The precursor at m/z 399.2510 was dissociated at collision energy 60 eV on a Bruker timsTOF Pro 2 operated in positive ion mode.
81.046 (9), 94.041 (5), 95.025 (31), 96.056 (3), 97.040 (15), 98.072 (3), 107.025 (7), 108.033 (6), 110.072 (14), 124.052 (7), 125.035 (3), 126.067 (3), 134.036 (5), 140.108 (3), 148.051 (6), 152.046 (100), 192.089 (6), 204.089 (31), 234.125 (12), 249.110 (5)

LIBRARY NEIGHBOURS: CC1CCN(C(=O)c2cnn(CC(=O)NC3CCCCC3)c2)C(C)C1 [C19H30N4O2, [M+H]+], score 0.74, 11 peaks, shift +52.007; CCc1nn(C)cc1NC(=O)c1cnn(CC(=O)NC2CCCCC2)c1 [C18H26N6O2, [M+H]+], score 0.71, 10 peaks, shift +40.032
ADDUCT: [M+H]+
NEUTRAL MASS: 398.2430
FORMULA: C21H30N6O2
FRAGMENTS: 234.125 C12H16N3O2+, 204.089 C9H10N5O+, 152.046 C6H6N3O2+, 110.072 C5H8N3+, 107.025 C5H3N2O+, 97.040 C4H5N2O+, 95.025 C4H3N2O+, 81.046 C4H5N2+
SMILES: Cc1c(NC(=O)c2cnn(CC(=O)NC3CCCCC3)c2)cnn1C1CCCC1
